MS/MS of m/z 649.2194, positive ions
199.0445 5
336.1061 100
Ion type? [2M+Na]+. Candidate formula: C15H20FNO3S. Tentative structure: CCOc1ccc(S(=O)(=O)N2CC3C(CF)C3C2)cc1C. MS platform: Bruker timsTOF Pro 2. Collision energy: 60 eV. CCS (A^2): 265.2.
